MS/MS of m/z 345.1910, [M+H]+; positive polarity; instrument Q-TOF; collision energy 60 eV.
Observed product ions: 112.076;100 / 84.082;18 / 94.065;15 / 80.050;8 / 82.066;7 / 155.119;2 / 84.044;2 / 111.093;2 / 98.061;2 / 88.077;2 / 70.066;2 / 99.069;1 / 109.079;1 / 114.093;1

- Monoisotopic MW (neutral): 344.1848
- Fragment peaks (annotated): 112.076 C6H10NO+, 94.065 C6H8N+, 84.082 C5H10N+, 82.066 C5H8N+, 80.050 C5H6N+
- What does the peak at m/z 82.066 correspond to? C5H8N+
- To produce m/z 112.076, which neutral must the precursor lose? C12H15N3O2
- Give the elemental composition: C18H24N4O3
- Can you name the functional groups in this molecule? methoxy; tertiary amine; benzene ring; morpholine; pyrrolidine
- Give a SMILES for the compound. COc1cc(-c2noc(CN3CC4OCCN(C)C4C3)n2)ccc1C
